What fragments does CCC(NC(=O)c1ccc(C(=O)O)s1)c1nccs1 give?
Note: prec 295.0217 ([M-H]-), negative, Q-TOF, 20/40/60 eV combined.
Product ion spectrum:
189.052 = 7
220.985 = 8
221.994 = 7
251.031 = 100
